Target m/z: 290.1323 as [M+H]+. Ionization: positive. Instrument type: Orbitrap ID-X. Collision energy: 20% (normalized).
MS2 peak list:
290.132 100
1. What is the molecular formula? C15H19N3OS
